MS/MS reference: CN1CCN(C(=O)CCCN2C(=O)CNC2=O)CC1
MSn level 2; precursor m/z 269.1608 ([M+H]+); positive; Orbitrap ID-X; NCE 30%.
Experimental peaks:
101.1071 : 100
126.0547 : 12
141.0657 : 28
169.0607 : 24
226.1185 : 10
269.1605 : 14
